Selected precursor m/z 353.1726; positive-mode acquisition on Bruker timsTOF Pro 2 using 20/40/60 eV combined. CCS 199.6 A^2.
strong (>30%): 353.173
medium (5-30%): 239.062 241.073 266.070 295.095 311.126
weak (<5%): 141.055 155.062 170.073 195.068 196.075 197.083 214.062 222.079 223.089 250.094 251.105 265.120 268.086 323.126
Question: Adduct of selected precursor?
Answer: [M+H]+
Question: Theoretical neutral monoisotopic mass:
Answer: 352.1648
Question: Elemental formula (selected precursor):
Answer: C18H21N6O2+
Question: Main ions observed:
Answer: 311.126 C15H15N6O2+; 295.095 C14H11N6O2+; 251.105 C13H11N6+; 222.079 C12H8N5+
Question: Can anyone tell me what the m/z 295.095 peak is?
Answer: C14H11N6O2+
Question: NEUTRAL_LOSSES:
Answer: C3H6 (propene) to 311.126
Question: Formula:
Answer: C18H20N6O2
Question: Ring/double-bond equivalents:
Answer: 12
Question: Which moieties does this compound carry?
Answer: carboxylic acid, aniline nitrogen, pyridine, pyrazole, pyrimidine
Question: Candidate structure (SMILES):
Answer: CC(C)n1ncc2c(C(=O)O)cc(C=Cc3cnc(N(C)C)nc3)nc21
